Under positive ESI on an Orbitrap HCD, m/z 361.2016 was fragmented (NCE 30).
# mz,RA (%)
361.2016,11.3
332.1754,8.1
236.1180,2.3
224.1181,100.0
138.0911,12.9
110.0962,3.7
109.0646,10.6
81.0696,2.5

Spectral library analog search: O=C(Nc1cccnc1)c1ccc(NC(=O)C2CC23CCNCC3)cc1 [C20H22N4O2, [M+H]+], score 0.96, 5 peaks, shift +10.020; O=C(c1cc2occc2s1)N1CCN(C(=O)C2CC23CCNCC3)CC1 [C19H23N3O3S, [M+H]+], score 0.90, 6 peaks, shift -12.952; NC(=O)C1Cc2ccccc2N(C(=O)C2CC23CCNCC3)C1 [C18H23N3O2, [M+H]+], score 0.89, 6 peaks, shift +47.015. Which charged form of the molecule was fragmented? [M+H]+. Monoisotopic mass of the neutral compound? 360.1950. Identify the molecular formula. C22H24N4O. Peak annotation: 332.1754 C21H22N3O+; 224.1181 C14H14N3+; 138.0911 C8H12NO+; 110.0962 C7H12N+; 109.0646 C7H9O+. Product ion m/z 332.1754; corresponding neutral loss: CH3N. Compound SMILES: Cc1cccn2cc(-c3ccc(NC(=O)C4CC45CCNCC5)cc3)nc12.
